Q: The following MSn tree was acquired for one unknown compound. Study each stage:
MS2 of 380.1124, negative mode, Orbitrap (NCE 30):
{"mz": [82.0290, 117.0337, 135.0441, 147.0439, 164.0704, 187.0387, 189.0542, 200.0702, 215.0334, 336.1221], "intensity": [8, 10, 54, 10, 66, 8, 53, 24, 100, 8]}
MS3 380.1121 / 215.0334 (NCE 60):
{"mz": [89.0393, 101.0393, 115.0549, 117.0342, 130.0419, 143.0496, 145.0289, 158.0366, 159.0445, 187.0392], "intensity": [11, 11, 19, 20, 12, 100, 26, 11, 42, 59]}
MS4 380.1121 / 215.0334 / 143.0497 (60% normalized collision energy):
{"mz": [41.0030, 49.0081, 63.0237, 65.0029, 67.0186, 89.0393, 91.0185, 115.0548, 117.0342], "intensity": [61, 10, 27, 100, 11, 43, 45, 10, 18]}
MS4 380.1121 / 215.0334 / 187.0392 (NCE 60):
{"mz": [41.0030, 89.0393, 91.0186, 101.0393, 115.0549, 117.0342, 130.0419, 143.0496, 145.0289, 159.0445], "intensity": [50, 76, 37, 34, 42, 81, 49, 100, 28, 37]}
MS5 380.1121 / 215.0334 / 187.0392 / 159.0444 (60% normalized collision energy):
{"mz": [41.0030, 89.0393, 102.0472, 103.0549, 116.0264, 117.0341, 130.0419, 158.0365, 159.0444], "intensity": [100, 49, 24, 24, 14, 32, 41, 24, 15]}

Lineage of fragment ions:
C21H18NO6-, minus C9H11NO2 gives C12H7O4-, minus C2O3 gives C10H7O-
C21H18NO6-, minus C9H11NO2 gives C12H7O4-, minus CO gives C11H7O3-, minus CO gives C10H7O2-
Q: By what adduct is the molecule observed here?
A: [M-H]-
Q: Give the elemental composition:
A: C21H19NO6
Q: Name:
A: EiM07-28439
Q: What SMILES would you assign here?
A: Cc1c(CC(=O)NC(Cc2ccccc2)C(=O)O)c(=O)oc2cc(O)ccc12
